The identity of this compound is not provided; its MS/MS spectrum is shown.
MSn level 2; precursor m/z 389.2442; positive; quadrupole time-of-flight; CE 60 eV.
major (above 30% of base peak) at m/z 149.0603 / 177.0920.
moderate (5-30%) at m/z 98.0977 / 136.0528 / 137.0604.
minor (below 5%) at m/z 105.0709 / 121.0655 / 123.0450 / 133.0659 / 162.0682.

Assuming [M+H]+, subtracting the adduct gives 389.2442 - 1.0073 = 388.2369 Da for the neutral.
Taking C22H32N2O4 from the 44 candidates at 10 ppm (+1.8 ppm error, RDBE 8).
Candidate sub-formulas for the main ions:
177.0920 C11H13O2+, loss of C11H20N2O2
149.0603 C9H9O2+, loss of C13H24N2O2
137.0604 C8H9O2+, loss of C14H24N2O2
136.0528 C8H8O2+, loss of C14H25N2O2
98.0977 C6H12N+, loss of C16H21NO4
The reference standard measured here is 2-(2,3-dihydro-1,4-benzodioxin-6-yl)-2-methyl-N-{1-[(oxolan-3-yl)methyl]piperidin-4-yl}propanamide, C22H32N2O4, c12cc(C(C)(C)C(=O)NC3CCN(CC4CCOC4)CC3)ccc1OCCO2.
